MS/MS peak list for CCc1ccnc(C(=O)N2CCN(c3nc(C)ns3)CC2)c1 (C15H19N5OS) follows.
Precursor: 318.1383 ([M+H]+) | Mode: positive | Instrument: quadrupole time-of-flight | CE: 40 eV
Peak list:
77.040 = 65
79.055 = 76
106.066 = 999
124.077 = 46
133.077 = 70
134.061 = 51
173.108 = 44
177.103 = 111
203.119 = 55
